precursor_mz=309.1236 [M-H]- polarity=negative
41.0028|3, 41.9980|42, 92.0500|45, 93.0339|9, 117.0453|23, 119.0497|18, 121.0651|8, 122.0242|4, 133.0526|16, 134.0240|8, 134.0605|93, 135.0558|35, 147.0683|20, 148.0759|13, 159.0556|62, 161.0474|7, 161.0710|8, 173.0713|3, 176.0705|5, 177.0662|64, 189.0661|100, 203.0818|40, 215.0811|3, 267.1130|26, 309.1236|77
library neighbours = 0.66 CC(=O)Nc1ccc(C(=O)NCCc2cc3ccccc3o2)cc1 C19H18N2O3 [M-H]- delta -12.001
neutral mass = 310.1317
candidate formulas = C18H18N2O3 (-2.8 ppm), C9H20FN6O3P (-3.2 ppm), C8H19ClF4N6 (+4.2 ppm); 20 CHNOPSFCl formulas within 5 ppm
formula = C18H18N2O3
precursor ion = C18H17N2O3-
fragments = 189.0661 C10H9N2O2-, 177.0662 C9H9N2O2-, 134.0605 C8H8NO-
smiles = CC(=O)Nc1ccc(C(=O)NCC2COc3ccccc32)cc1
instrument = Orbitrap ID-X
collision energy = 45% (normalized)
